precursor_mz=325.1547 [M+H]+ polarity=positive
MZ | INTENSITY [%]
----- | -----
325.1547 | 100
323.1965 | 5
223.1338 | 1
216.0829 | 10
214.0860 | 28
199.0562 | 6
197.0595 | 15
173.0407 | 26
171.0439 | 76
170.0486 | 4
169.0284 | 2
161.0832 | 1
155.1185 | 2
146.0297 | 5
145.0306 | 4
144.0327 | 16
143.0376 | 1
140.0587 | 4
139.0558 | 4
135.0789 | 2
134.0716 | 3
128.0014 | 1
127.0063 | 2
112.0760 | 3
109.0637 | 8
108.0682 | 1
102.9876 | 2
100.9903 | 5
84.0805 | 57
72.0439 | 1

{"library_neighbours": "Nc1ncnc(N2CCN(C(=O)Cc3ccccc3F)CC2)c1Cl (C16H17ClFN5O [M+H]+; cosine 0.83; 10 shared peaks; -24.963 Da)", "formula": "C14H21ClN6O", "smiles": "C1CCC(N2CCN(c3ncnc(N)c3Cl)CC2)C(=O)NC1", "name": "3-[4-(6-amino-5-chloropyrimidin-4-yl)piperazin-1-yl]azepan-2-one", "instrument": "Bruker timsTOF Pro 2", "collision_energy": "stepped 20/40/60 eV", "ccs": "174.4"}
